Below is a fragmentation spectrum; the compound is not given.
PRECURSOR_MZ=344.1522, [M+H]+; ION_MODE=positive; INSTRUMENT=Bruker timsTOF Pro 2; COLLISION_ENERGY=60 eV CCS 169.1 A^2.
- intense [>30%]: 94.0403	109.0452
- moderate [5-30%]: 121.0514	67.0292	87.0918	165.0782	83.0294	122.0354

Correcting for [M+H]+, the parent compound comes out at 344.1522 - 1.0073 = 343.1449 Da.
formula_candidates=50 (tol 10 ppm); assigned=C17H18FN5O2; error=+1.4 ppm; rdbe=11
Fragment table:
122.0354 C5H4N3O+, loss of C12H15FN2O
121.0514 C5H5N4+, loss of C12H14FNO2
109.0452 C7H6F+, loss of C10H13N5O2; fluorobenzyl
94.0403 C4H4N3+, loss of C13H15FN2O2
87.0918 C4H11N2+, loss of C13H8FN3O2
These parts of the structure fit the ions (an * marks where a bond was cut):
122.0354 *C(=O)c1nccnc1N
109.0452 *Cc1ccc(F)cc1
94.0403 *c1nccnc1N
87.0918 *N1CCN(*)CC1
Which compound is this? 1-[4-(3-aminopyrazine-2-carbonyl)piperazin-1-yl]-2-(4-fluorophenyl)ethan-1-one, C17H18FN5O2, SMILES Nc1nccnc1C(=O)N1CCN(C(=O)Cc2ccc(F)cc2)CC1.
